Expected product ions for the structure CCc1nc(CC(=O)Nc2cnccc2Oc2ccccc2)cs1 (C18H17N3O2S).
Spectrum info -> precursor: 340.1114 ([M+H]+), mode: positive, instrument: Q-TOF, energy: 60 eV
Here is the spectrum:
1) 70.9952: I = 1000
2) 77.0385: I = 277
3) 82.0291: I = 265
4) 84.0442: I = 71
5) 92.0498: I = 91
6) 93.0446: I = 163
7) 93.0570: I = 91
8) 94.0524: I = 220
9) 104.0497: I = 209
10) 110.0480: I = 258
11) 111.0552: I = 397
12) 126.0375: I = 742
13) 137.0347: I = 256
14) 159.0920: I = 56
15) 169.0752: I = 80
16) 185.0694: I = 64
17) 187.0868: I = 800
18) 213.0650: I = 112
Ion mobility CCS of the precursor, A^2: 179.8
